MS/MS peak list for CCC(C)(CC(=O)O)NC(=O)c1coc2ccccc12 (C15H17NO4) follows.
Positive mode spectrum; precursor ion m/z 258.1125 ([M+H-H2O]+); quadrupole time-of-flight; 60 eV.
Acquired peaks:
SHORT [<5%]	173.0587
MEDIUM [5-30%]	117.0326	139.0602
TALL [>30%]	89.0388	145.0275
